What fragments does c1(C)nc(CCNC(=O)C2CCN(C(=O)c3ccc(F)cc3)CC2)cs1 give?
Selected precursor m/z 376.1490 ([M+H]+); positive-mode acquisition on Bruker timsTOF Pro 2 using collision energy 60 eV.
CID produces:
major [> 30 %]: 95.0301 [C6H4F+]	123.0250 [C7H4FO+]. moderate [5–30 %]: 75.0240	85.0115	114.0383	126.0380. minor [≤ 5 %]: 74.0162.
Ion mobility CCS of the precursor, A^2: 179.8
